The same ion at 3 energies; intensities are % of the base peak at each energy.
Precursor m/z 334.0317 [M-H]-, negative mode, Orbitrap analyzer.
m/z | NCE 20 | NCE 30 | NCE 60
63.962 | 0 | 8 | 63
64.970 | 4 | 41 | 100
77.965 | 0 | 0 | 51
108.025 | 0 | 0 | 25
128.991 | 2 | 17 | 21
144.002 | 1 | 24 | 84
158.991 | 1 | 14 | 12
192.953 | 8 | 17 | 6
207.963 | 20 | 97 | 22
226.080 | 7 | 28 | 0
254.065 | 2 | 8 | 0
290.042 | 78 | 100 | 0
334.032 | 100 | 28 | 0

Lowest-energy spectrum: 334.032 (C13H14ClFNO4S-) on top. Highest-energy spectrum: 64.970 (HO2S-) on top.
fragments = 290.042 C12H14ClFNO2S-, 128.991 C6H3ClF-, 77.965 NO2S-, 64.970 HO2S-, 63.962 O2S-
formula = C13H15ClFNO4S
smiles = OC(=O)CCC1CCCN1S(=O)(=O)c1cc(F)ccc1Cl
